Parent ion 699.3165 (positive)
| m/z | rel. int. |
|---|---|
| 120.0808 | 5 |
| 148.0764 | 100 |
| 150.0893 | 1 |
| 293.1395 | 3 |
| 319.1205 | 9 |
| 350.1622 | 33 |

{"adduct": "[2M+H]+", "formula": "C19H19N5O2", "fragments": "350.1622 C19H20N5O2+, 319.1205 C18H15N4O2+, 293.1395 C17H17N4O+, 148.0764 C9H10NO+, 120.0808 C8H10N+", "smiles": "CNC(=O)c1ccc(CN(C)C(=O)c2cnn(-c3ccccc3)n2)cc1", "instrument": "Bruker timsTOF Pro 2", "collision_energy": "40 eV", "ccs": "252.3"}
